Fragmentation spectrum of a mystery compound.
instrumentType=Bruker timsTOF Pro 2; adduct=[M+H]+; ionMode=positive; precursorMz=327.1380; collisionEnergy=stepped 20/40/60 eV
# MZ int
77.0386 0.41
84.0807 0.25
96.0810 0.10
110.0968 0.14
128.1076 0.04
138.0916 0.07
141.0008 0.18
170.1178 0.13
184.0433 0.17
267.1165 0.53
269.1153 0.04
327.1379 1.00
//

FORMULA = C15H22N2O4S
SMILES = c1ccc(S(=O)(=O)NCCN2CCCCC2C(=O)OC)cc1
